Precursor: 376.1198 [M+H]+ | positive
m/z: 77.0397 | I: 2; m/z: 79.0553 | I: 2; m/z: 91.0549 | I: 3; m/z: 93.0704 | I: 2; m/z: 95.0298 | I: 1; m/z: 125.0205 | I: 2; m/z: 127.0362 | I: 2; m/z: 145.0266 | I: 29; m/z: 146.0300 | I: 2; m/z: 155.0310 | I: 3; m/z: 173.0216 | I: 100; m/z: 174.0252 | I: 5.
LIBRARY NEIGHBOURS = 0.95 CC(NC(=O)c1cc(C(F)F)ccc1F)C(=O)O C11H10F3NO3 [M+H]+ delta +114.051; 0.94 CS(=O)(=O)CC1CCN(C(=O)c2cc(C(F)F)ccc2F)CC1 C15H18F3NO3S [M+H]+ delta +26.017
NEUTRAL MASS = 375.1116
FORMULA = C17H20F3NO3S
FRAGMENTS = 173.0216 C8H4F3O+; 145.0266 C7H4F3+
SMILES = O=C(c1cccc(C(F)F)c1F)N1CCC2(CC1)CCS(=O)(=O)CC2
INSTRUMENT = Bruker timsTOF Pro 2
COLLISION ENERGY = 60 eV
CCS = 188.7
